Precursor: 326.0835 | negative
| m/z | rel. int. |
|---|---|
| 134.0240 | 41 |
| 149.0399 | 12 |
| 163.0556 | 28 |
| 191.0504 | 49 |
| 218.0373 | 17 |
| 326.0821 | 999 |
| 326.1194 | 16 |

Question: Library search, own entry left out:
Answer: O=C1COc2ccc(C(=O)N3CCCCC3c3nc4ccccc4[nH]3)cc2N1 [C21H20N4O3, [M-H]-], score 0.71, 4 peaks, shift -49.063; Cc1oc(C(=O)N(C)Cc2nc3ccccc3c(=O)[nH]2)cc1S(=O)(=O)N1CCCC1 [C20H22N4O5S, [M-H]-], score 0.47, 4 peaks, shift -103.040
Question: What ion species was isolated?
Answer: [M-H]-
Question: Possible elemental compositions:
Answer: C18H14FNO4 (+0.3 ppm), C10H16ClF2N5O3 (-0.6 ppm), C11H22NO6PS (+0.7 ppm), C21H13NO3 (+3.8 ppm); 35 CHNOPSFCl formulas within 5 ppm
Question: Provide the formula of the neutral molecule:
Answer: C18H14FNO4
Question: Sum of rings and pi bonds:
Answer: 12
Question: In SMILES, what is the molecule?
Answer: CC(=O)C1=C(O)C(=O)N(c2ccc(O)cc2)C1c1cccc(F)c1
Question: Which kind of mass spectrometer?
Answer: Orbitrap ID-X
Question: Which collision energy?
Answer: NCE 20%
